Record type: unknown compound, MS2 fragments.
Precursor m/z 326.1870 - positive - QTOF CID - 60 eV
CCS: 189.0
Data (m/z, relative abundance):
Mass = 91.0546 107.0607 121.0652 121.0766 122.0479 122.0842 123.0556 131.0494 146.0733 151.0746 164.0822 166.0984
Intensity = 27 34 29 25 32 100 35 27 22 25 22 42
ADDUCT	[M+H]+
FORMULA	C19H23N3O2
NAME	N-[cyclopropyl(4-methoxyphenyl)methyl]-2-(dimethylamino)pyridine-4-carboxamide
SMILES	COc1ccc(C(NC(=O)c2ccnc(N(C)C)c2)C2CC2)cc1
